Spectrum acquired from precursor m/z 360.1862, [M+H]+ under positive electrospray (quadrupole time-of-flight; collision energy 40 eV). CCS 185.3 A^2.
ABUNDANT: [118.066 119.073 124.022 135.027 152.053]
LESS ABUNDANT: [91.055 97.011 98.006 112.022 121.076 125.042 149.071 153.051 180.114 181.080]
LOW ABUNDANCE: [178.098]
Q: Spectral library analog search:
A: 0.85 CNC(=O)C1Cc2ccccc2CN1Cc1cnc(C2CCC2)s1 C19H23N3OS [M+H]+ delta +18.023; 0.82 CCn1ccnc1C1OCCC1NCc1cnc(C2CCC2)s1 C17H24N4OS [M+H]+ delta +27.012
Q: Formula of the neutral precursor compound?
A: C18H25N5OS
Q: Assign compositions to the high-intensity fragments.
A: 152.053 C8H10NS+, 135.027 C8H7S+, 124.022 C6H6NS+
Q: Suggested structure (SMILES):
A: CN1C(=O)CC(CNCc2cnc(C3CCC3)s2)C1c1cnn(C)c1
